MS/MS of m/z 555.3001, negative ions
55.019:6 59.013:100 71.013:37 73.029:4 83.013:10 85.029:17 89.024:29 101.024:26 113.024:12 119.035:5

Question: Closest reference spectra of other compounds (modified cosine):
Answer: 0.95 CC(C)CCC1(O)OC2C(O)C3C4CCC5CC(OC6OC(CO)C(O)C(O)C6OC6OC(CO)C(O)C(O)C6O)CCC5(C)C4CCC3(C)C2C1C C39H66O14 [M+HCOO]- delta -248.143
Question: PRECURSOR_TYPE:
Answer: [M+HCOO]-
Question: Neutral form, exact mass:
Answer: 510.3040
Question: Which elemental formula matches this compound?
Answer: C24H46O11
Question: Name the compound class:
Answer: Lipids and lipid-like molecules > Fatty Acyls > Fatty acyl glycosides
Question: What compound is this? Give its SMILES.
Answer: CCCCCCCCCCCCOC1OC(CO)C(OC2OC(CO)C(O)C(O)C2O)C(O)C1O
Question: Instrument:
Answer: Orbitrap ID-X
Question: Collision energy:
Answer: 60% (normalized)
